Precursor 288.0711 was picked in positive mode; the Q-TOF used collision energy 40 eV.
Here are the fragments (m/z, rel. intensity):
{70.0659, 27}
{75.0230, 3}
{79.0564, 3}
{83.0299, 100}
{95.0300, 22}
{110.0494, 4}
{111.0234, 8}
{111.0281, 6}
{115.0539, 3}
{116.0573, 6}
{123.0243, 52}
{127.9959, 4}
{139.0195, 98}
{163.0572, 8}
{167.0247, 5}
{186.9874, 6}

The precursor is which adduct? [M+H]+
How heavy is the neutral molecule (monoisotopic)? 287.0628
Precursor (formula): C12H15FNO4S+
Product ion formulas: 139.0195 C7H4FO2+; 123.0243 C7H4FO+; 70.0659 C4H8N+
Peak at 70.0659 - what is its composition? C4H8N+
Loss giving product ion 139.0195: C5H11NO2S
Suggest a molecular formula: C12H14FNO4S
Unsaturation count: 6
Predicted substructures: carboxylic acid, sulfonamide, benzene ring, aryl fluoride
Which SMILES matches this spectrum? C=CCN(CC)S(=O)(=O)c1cc(F)cc(C(=O)O)c1
